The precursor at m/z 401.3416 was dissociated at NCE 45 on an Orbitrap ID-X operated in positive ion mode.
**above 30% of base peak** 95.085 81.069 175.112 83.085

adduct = [M+H]+
neutral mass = 400.3341
precursor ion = C27H45O2+
formula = C27H44O2
rdbe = 6
smiles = CC(C)CCCC(C)C1CCC2C3C(=O)C=C4CC(O)CCC4(C)C3CCC12C
name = 7-Ketocholesterol
